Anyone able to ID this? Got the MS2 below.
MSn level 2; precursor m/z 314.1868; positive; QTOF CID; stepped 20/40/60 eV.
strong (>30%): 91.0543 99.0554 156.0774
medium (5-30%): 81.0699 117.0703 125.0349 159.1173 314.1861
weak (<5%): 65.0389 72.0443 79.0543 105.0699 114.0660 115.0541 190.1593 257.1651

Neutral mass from [M+H]+: 314.1868 - 1.0073 = 313.1795 Da.
10 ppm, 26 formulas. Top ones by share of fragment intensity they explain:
C18H23N3O2 +1.6 ppm, 100%
C15H24FN3O3 -2.1 ppm, 99%
C16H28NO3P -3.7 ppm, 76%
C13H24ClN7 +4.3 ppm, 80%
C15H27N3O2S -9.2 ppm, 98%
C18H23N3O2 explains the most fragment signal, so it is taken as the formula (+1.6 ppm, 9 rings plus double bonds).
Diagnostic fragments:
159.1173 C12H15+, loss of C6H9N3O2
156.0774 C6H10N3O2+, loss of C12H14
125.0349 C5H5N2O2+, loss of C13H19N
117.0703 C9H9+, loss of C9H15N3O2
115.0541 C9H7+, loss of C9H17N3O2
99.0554 C4H7N2O+, loss of C14H17NO
91.0543 C7H7+, loss of C11H17N3O2; benzyl/tropylium
81.0699 C6H9+, loss of C12H15N3O2
72.0443 C3H6NO+, loss of C15H18N2O
Fragment-to-structure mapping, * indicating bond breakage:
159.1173 *C1CCC(c2ccccc2)CC1
156.0774 *N(C)C(=O)Nc1cc(C)on1
125.0349 *C(=O)Nc1cc(C)on1
99.0554 *Nc1cc(C)on1
It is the C18H23N3O2 compound drawn as Cc1cc(NC(=O)N(C)C2CCC(c3ccccc3)CC2)no1.
